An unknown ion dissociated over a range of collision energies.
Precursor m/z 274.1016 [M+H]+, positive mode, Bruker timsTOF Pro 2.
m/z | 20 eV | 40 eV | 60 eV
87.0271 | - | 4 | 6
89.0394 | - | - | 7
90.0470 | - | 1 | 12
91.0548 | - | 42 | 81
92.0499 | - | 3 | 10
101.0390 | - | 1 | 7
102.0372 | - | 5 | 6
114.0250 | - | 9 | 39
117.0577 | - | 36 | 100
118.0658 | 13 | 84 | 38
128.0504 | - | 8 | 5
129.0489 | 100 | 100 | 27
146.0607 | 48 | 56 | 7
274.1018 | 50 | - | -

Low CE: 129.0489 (C5H9N2S+) most intense. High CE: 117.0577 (C8H7N+) most intense.
Assigned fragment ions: 146.0607 C9H8NO+, 129.0489 C5H9N2S+, 118.0658 C8H8N+, 117.0577 C8H7N+, 114.0250 C4H6N2S+, 92.0499 C6H6N+, 91.0548 C7H7+, 90.0470 C7H6+
Proposed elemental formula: C14H15N3OS
In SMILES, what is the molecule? CCc1csc(NC(=O)C2CC2c2cccnc2)n1
